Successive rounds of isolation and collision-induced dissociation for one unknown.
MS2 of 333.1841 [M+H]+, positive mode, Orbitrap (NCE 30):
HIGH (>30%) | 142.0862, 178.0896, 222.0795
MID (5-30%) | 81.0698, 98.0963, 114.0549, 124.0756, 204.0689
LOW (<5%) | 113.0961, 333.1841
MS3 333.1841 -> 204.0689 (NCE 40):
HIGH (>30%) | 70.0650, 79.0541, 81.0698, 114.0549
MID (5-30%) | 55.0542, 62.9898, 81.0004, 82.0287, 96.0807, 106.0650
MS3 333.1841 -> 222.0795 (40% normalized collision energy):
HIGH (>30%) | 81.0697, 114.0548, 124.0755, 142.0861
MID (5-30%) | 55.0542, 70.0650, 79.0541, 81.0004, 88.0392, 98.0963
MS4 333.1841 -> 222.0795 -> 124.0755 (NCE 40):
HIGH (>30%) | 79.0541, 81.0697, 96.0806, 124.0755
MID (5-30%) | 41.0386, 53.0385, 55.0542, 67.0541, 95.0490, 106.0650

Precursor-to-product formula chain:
C15H29N2O4S+ -(C7H15NO)-> C8H14NO3S+
{"formula": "C15H28N2O4S", "smiles": "C1CC(CCNC(=O)N2CCCC(S(C)(=O)=O)CC2)CCO1"}
